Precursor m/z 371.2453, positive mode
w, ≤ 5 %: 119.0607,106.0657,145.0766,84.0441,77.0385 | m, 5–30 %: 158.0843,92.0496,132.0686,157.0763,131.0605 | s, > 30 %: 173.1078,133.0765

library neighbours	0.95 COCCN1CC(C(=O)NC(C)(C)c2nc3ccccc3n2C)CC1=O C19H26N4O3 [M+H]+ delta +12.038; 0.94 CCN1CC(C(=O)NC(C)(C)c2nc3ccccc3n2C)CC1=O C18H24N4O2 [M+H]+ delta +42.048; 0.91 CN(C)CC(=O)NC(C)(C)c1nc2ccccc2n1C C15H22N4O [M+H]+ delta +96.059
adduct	[M+H]+
candidate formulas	C21H30N4O2 (+3.1 ppm), C21H38OS2 (+4.4 ppm), C16H36FN2O4P (-4.5 ppm), C13H29F3N8O (-9.8 ppm); 35 CHNOPSFCl formulas within 10 ppm
formula	C21H30N4O2
precursor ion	C21H31N4O2+
fragments	173.1078 C11H13N2+; 158.0843 C10H10N2+; 157.0763 C10H9N2+; 133.0765 C8H9N2+; 132.0686 C8H8N2+; 131.0605 C8H7N2+; 119.0607 C7H7N2+; 92.0496 C6H6N+
smiles	CCC(CC)N1CC(C(=O)NC(C)(C)c2nc3ccccc3n2C)CC1=O
instrument	Bruker timsTOF Pro 2
collision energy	60 eV
ccs	187.5
